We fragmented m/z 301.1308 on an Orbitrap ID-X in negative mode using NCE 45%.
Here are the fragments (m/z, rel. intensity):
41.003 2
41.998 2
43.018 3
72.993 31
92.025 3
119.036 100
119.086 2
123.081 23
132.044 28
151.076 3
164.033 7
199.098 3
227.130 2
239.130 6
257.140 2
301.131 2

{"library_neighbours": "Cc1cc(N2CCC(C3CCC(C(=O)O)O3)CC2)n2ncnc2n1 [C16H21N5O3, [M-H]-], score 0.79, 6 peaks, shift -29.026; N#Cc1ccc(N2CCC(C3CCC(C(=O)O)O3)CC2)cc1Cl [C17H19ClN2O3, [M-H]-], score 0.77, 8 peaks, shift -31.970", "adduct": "[M-H]-", "formula": "C15H18N4O3", "smiles": "N#Cc1cncnc1N1CCC(C2CCC(C(=O)O)O2)CC1"}
